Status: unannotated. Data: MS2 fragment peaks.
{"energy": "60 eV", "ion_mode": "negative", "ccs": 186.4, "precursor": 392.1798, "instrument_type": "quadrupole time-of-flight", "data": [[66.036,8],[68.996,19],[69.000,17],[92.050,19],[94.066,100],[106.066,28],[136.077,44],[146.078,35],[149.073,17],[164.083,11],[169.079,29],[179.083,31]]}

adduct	[M+HCOO]-
formula	C16H24F3N3O2
smiles	O=C1CC2(NC(=O)NC(C3CCCC3)C(F)(F)F)CCCCC2N1
